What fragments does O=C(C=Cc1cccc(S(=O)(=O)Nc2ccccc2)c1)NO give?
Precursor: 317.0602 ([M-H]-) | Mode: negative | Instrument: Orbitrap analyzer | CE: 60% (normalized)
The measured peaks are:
strong (>30%): 91.042 92.050 192.081 256.043
medium (5-30%): 41.998 143.037
weak (<5%): 57.993 63.962 114.034 115.042 116.050 131.037 132.045 144.045 146.024 155.004 190.065 207.092 219.092 283.054
